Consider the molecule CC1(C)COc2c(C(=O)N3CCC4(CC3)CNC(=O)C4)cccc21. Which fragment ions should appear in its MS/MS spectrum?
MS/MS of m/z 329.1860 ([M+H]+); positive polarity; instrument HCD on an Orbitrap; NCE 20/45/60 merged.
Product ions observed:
tall (30-100%): 151.0390 175.0755 [C11H11O2+] 329.1860 [C19H25N2O3+]. medium (5-30%): 133.0285 [C8H5O2+]. short (0-5%): 91.0542 [C7H7+] 105.0335 [C7H5O+] 147.0441 [C9H7O2+].
